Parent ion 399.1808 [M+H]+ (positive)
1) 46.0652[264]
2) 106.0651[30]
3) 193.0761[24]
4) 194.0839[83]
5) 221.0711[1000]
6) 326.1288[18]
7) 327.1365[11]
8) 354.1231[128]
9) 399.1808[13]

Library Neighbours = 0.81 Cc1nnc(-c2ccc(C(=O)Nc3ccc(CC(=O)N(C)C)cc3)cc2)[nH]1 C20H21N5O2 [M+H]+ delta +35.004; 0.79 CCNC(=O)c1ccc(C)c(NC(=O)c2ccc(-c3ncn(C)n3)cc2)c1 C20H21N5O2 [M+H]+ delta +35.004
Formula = C24H22N4O2
Precursor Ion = C24H23N4O2+
Fragments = 354.1231 C22H16N3O2+, 221.0711 C14H9N2O+, 194.0839 C13H10N2+, 46.0652 C2H8N+
Smiles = CN(C)C(=O)Cc1ccc(NC(=O)c2ccc(-n3cnc4ccccc43)cc2)cc1
Instrument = Orbitrap ID-X
Collision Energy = NCE 45%
